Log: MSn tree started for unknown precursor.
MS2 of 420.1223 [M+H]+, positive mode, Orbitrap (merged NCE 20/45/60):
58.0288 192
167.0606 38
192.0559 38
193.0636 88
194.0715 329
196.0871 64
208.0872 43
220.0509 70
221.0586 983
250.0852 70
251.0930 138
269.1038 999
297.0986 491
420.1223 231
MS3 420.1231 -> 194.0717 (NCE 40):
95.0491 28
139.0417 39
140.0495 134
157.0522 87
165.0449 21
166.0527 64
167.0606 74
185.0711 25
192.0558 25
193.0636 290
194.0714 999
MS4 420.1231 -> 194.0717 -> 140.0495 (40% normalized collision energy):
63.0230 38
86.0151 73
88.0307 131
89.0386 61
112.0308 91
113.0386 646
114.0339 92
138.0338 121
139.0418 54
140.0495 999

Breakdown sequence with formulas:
C22H19ClN5O2+ -(C10H11ClN2O2)-> C12H8N3+ -(C2H2N2)-> C10H6N+
So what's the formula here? C22H18ClN5O2. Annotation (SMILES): CNC(=O)c1ccc(-c2cnc3cnc(C(=O)N(C)c4ccc(Cl)cc4)cn23)cc1.
